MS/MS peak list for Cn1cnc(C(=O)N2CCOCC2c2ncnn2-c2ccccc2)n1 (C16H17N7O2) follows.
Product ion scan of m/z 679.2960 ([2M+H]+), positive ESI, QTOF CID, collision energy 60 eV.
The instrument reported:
340.1512 [20%] 256.0947 [4%] 255.0991 [79%] 196.0850 [3%] 195.0887 [73%] 153.0808 [4%] 153.0779 [18%] 146.0686 [4%] 110.0354 [100%]
